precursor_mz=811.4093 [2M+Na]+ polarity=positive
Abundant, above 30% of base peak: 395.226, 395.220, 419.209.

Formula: C21H26N6O2
Instrument: Bruker timsTOF Pro 2
Collision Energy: 60 eV
Ccs: 280.1
